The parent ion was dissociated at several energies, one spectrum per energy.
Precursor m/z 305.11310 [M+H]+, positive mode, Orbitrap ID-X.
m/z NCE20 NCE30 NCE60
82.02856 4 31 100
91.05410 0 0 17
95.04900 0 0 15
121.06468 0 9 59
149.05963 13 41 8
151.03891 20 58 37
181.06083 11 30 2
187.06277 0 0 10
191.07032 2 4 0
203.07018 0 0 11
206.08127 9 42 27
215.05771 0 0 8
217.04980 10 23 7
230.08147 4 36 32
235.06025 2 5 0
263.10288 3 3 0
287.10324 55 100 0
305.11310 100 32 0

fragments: 287.10324 C15H15N2O4+; 151.03891 C8H7O3+; 149.05963 C9H9O2+; 121.06468 C8H9O+; 95.04900 C6H7O+; 91.05410 C7H7+
formula: C15H16N2O5
smiles: COc1ccc(C(C)=O)c(Oc2cc(=O)n(C)c(=O)n2C)c1
